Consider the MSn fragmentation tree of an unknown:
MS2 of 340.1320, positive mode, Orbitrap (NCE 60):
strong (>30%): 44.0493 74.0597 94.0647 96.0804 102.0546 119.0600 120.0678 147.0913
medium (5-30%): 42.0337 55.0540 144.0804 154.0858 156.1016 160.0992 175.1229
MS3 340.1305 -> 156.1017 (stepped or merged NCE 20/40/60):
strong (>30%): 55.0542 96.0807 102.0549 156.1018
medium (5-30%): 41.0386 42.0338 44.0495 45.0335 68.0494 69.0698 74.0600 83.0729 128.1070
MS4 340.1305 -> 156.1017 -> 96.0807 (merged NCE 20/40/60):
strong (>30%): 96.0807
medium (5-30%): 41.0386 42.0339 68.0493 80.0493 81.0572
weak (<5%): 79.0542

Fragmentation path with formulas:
C15H22N3O4S+ -(C7H8N2O2S)-> C8H14NO2+ -(C2H4O2)-> C6H10N+
Fragmented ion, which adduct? [M+H]+. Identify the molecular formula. C15H21N3O4S. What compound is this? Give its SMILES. COC(=O)CN1CCC(N2c3ccccc3N(C)S2(=O)=O)CC1.
